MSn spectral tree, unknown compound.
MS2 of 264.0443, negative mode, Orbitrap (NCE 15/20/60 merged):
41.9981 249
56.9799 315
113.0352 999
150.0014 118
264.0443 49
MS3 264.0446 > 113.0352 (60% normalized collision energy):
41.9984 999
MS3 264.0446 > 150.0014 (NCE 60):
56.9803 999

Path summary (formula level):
C11H10N3O3S- -(C7H5NOS)-> C4H5N2O2-
C11H10N3O3S- -(C4H6N2O2)-> C7H4NOS-
Ionized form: [M-H]-. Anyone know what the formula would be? C11H11N3O3S. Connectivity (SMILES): CNC(=O)CNC(=O)c1cnc(-c2ccco2)s1.
